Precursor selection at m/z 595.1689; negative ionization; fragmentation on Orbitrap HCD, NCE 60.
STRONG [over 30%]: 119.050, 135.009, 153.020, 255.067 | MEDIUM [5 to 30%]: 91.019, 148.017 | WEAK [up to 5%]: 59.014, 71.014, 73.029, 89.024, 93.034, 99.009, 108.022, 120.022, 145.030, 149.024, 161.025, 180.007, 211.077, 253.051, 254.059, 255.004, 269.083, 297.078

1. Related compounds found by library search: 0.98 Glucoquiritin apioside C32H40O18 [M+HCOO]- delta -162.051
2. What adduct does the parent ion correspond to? [M+HCOO]-
3. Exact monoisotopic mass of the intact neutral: 550.1686
4. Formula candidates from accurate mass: C20H23F5N8O5 (-0.8 ppm), C22H33Cl2FN6O3S (+2.0 ppm), C26H30O13 (+3.7 ppm); 317 CHNOPSFCl formulas within 5 ppm
5. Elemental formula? C26H30O13
6. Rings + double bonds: 12
7. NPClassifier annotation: Shikimates and Phenylpropanoids > Flavonoids > Chalcones
8. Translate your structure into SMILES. O=C(C=Cc1ccc(OC2OC(CO)C(O)C(O)C2OC2OCC(O)(CO)C2O)cc1)c1ccc(O)cc1O
9. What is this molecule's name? Isoliquiritin apioside
